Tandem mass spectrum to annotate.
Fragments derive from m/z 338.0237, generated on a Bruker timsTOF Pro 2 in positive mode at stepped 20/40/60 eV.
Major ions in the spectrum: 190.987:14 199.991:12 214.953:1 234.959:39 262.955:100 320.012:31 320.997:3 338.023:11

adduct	[M+H]+
formula	C13H11ClF3NO2S
smiles	OCCCNC(=O)c1sc2cc(C(F)(F)F)ccc2c1Cl
